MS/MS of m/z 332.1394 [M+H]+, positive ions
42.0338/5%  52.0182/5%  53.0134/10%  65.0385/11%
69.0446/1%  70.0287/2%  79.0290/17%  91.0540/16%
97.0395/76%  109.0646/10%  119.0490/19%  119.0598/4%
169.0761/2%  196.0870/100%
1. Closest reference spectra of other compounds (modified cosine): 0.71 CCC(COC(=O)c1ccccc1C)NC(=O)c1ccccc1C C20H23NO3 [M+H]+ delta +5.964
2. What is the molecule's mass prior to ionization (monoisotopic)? 331.1321
3. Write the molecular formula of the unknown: C20H17N3O2
4. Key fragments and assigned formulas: 196.0870 C12H10N3+; 119.0490 C8H7O+; 91.0540 C7H7+; 79.0290 C4H3N2+
5. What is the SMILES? Cc1cccc(C(=O)N(C(=O)c2cccc(C)c2)c2ncccn2)c1
6. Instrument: Orbitrap ID-X, MSn scans merged into one pseudo-MS2
7. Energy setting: merged NCE 15/20/40/60
